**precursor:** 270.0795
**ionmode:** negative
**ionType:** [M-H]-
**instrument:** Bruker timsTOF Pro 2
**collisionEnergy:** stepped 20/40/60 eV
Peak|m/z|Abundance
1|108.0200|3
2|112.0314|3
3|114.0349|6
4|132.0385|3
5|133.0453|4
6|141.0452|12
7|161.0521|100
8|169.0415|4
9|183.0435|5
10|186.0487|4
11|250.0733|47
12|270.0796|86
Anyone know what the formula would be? C13H10FN5O
Groups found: amide, benzene ring, pyrazole, aryl fluoride
Structure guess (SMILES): O=C(Nc1cn[nH]c1)c1c[nH]nc1-c1ccccc1F
Compound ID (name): 3-(2-fluorophenyl)-N-(1H-pyrazol-4-yl)-1H-pyrazole-4-carboxamide
